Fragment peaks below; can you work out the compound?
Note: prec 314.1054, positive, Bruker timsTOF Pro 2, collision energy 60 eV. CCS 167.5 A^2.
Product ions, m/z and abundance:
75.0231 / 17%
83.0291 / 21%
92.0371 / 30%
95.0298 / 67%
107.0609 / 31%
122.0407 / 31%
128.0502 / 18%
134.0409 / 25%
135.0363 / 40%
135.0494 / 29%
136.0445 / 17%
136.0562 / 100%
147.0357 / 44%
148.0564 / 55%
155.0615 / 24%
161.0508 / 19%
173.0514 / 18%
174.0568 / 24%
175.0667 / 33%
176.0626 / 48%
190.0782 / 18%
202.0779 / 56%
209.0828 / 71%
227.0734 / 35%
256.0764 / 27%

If [M+H]+ is correct, the neutral compound is 314.1054 - 1.0073 = 313.0981 Da.
Only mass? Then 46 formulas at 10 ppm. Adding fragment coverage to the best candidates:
C15H12FN5O2 +2.0 ppm, 100%
C13H17FN3O3P -3.3 ppm, 96%
C14H17ClFN3O2 -3.9 ppm, 89%
C10H13ClFN9 +4.7 ppm, 96%
C10H15N7O3S +7.7 ppm, 93%
Since C15H12FN5O2 explains more fragment intensity than any rival, it was chosen (+2.0 ppm, RDBE 12).
Fragment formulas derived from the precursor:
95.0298 C6H4F+, loss of C9H9N5O2
75.0231 C6H3+, loss of C9H10FN5O2
Structural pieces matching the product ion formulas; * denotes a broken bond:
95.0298 *c1ccccc1F
75.0231 *c1ccccc1*
Compound: 8-(2-fluorophenyl)-1,7-dimethyl-1H,2H,3H,4H,8H-imidazo[1,2-g]purine-2,4-dione. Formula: C15H12FN5O2. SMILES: Cc1cn2c3c(=O)[nH]c(=O)n(C)c3nc2n1-c1ccccc1F.
